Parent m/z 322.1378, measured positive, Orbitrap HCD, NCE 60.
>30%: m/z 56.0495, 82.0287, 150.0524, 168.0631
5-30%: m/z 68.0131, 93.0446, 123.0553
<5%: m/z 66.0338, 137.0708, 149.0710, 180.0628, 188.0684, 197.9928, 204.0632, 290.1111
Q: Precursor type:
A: [M+H]+
Q: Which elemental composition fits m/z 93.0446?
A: C5H5N2+
Q: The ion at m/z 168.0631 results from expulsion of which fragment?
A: C7H10N2O2
Q: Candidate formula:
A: C13H18F3N3O3
Q: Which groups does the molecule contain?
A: alcohol; methoxy; aniline nitrogen; piperidine; pyrimidine; trifluoromethyl
Q: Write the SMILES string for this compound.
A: n1c(N2CCC(O)(C(F)(F)F)CC2)cc(OC)nc1COC
